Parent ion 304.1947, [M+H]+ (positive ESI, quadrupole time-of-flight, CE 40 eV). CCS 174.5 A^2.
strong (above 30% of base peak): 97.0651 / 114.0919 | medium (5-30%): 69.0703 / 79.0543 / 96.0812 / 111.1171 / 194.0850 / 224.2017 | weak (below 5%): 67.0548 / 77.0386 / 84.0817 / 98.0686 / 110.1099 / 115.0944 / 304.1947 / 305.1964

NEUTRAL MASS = 303.1868
CANDIDATE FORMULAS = C13H23F2N5O (+1.2 ppm), C15H29NO3S (+2.0 ppm), C13H26FN5S (-6.2 ppm), C15H26FNO4 (+9.4 ppm); 7 CHNOPSFCl formulas within 10 ppm
FORMULA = C15H29NO3S
GROUPS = sulfone; secondary amine
SMILES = CC1CCC(NCC2(S(C)(=O)=O)CCOCC2)CC1C
